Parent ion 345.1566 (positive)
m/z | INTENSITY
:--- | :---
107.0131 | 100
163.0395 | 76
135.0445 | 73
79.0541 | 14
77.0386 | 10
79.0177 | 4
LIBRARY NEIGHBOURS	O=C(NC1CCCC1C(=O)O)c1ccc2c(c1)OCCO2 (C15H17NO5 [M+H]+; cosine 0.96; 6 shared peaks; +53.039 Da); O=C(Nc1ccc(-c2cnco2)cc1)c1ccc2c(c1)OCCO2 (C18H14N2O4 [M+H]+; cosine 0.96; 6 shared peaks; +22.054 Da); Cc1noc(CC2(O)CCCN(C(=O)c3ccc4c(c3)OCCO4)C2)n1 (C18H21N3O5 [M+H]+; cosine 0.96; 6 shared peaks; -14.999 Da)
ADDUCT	[M+H]+
FORMULA	C17H20N4O4
FRAGMENTS	163.0395 C9H7O3+, 135.0445 C8H7O2+, 107.0131 C6H3O2+
DIAGNOSTIC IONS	77.0386 = phenyl
GROUPS	amide, tertiary amine, benzene ring, piperazine
SMILES	Cc1nc(CN2CCN(C(=O)c3ccc4c(c3)OCCO4)CC2)no1
INSTRUMENT	Bruker timsTOF Pro 2
COLLISION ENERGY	60 eV
CCS	187.5
